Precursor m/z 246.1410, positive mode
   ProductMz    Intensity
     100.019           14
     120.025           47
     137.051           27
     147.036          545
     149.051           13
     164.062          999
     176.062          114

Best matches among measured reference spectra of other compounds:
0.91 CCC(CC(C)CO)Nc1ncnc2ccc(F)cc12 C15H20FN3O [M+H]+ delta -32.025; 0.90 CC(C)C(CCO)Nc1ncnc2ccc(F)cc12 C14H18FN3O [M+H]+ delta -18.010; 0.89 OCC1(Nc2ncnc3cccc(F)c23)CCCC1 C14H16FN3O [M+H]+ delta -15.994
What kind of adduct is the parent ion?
[M+H]+
Possible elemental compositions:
C11H17F2N3O (-1.0 ppm), C14H16FN3 (+3.7 ppm), C8H18F3N3O2 (-5.7 ppm); 4 CHNOPSFCl formulas within 10 ppm
Write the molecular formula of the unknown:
C14H16FN3
Report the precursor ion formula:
C14H17FN3+
Predicted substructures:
benzene ring; pyrimidine; aryl fluoride
Identify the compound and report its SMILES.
n1cnc2ccc(F)cc2c1NC(CC)C1CC1
Which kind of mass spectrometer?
Bruker timsTOF Pro 2
Collision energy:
40 eV
